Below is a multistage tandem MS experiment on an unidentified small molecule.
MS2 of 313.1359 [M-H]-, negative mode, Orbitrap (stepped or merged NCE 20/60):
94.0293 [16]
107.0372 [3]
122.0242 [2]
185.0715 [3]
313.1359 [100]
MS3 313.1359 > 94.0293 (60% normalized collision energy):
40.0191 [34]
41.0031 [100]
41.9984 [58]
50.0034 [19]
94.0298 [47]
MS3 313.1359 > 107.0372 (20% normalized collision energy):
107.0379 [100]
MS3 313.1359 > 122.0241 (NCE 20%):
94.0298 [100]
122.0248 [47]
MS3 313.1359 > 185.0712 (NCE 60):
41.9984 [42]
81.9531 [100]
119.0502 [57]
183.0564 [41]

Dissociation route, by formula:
C18H18FN2O2- -(C13H14FNO)-> C5H4NO-
C18H18FN2O2- -(C12H14FN)-> C6H4NO2-
C18H18FN2O2- -(C7H9FO)-> C11H9N2O-
Candidate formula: C18H19FN2O2. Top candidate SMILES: O=C(c1ccc[nH]c1=O)N1CCC(Cc2ccc(F)cc2)CC1. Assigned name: 3-{4-[(4-fluorophenyl)methyl]piperidine-1-carbonyl}pyridin-2-ol.
